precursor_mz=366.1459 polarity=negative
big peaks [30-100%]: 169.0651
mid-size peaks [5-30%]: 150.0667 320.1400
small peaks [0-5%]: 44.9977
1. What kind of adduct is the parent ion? [M+HCOO]-
2. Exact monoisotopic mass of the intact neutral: 321.1477
3. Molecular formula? C19H19N3O2
4. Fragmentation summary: 320.1400 C19H18N3O2-, 169.0651 C12H9O-, 150.0667 C7H8N3O-
5. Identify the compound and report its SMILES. Cc1cc(C(=O)NCCOc2ccccc2-c2ccccc2)n[nH]1
6. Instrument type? Orbitrap ID-X
7. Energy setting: 15% (normalized)
